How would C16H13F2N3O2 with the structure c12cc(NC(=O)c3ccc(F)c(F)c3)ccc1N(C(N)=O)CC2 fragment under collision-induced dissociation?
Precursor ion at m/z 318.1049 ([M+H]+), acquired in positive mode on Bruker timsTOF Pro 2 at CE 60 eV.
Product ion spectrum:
m/z (Th);I;annotation
91.054;4;C7H7+
106.066;4;
113.020;100;C6H3F2+
116.049;4;C8H6N+
117.058;4;
118.066;9;C8H8N+
133.077;19;
141.015;71;C7H3F2O+
CCS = 178.3
